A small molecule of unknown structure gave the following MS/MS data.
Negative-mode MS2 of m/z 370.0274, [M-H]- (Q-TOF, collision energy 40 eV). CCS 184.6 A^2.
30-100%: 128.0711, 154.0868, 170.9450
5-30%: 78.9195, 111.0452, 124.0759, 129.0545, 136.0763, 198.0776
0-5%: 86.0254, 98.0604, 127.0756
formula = C15H18BrNO5
smiles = O=C(NCC(Oc1ccc(Br)cc1)C(=O)O)C1CCOCC1
